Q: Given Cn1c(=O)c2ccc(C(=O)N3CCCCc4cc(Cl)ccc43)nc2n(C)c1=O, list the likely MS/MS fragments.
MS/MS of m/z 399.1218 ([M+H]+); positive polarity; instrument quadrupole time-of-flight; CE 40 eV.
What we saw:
large (> 30 %):
190.0615
medium (5–30 %):
133.0399, 208.0719
small (≤ 5 %):
105.0451, 218.0562
Ion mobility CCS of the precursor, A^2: 195.1
